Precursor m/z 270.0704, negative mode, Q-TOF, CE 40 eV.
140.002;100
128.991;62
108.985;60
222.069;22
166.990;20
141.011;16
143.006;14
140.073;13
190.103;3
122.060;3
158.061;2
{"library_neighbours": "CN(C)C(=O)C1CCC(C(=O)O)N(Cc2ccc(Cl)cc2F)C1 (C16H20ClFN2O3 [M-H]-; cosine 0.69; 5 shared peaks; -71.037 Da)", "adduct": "[M-H]-", "candidate_formulas": "C13H15ClFNO2 (+0.5 ppm), C10H16ClF2NO3 (-3.7 ppm), C15H14NO2P (+5.4 ppm); 25 CHNOPSFCl formulas within 10 ppm", "formula": "C13H15ClFNO2", "smiles": "O=C(O)C1CCCCN1Cc1ccc(Cl)cc1F", "name": "1-[(4-chloro-2-fluorophenyl)methyl]piperidine-2-carboxylic acid"}
